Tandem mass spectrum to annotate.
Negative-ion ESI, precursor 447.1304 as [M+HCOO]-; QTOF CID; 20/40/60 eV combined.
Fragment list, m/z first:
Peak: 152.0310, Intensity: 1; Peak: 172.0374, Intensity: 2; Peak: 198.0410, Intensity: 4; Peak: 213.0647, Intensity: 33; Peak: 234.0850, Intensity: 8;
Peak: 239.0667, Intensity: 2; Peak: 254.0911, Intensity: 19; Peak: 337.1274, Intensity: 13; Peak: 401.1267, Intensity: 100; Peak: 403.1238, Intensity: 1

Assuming [M+HCOO]-, subtracting the adduct gives 447.1304 - 44.9982 = 402.1322 Da for the neutral.
Note: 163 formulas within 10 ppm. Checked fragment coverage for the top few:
C18H22F3N2O3P +0.5 ppm, 100%
C17H18F4N4O3 +1.7 ppm, 100%
C23H19FN4S +1.9 ppm, 100%
C17H21F3N4O2S -3.8 ppm, 100%
The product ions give C17H21F3N4O2S and C17H18F4N4O3 the same support; formula: C17H21F3N4O2S (-3.8 ppm, RDBE 8).
Candidate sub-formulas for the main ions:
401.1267 C17H20F3N4O2S-, loss of formic acid from the adduct (CH2O2)
254.0911 C12H11F3N3-, loss of C6H11NO4S
234.0850 C12H10F2N3-, loss of C6H12FNO4S
These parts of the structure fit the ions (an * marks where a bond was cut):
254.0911 *Cc1c(C)nn(-c2ccc(C(F)(F)F)cn2)c1C
Answer: 2-{3,5-dimethyl-1-[5-(trifluoromethyl)pyridin-2-yl]-1H-pyrazol-4-yl}-N-(2-methanesulfinylpropyl)acetamide; C17H21F3N4O2S; Cc1nn(-c2ccc(C(F)(F)F)cn2)c(C)c1CC(=O)NCC(C)S(C)=O
